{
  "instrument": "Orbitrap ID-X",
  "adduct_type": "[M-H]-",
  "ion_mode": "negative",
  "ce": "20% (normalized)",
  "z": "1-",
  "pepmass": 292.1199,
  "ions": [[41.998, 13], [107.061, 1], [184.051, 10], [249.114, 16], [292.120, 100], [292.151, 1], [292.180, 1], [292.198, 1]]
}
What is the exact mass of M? 293.1277. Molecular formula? C16H15N5O. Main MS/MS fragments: 184.051 C10H6N3O-, 41.998 CNO-. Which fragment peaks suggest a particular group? 41.998 = cyanate. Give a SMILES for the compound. O=C(Nc1cccc(-c2ccn[nH]2)c1)c1n[nH]c2c1CCC2.
